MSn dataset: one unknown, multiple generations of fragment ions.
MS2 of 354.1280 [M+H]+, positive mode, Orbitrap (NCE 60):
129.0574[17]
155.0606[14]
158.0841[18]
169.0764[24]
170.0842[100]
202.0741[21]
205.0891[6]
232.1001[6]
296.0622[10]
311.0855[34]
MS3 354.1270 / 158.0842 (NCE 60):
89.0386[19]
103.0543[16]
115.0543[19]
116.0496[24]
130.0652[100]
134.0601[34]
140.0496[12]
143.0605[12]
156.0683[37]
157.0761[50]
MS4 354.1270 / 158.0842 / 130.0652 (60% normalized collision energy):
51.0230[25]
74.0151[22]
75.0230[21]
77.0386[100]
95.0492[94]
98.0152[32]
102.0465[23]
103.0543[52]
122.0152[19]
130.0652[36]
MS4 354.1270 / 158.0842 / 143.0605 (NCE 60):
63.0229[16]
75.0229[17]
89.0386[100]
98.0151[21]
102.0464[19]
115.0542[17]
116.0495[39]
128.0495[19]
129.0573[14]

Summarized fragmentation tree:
C19H20N3O2S+, minus C9H10NO2S gives C10H10N2+, minus CH2N gives C9H8N+
C19H20N3O2S+, minus C9H10NO2S gives C10H10N2+, minus CH3 gives C9H7N2+
formula: C19H19N3O2S
class: Diazinanes / Piperazines
smiles: O=S(=O)(c1ccccc1)c1cnc2c(N3CCNCC3)cccc2c1
name: Intepirdine
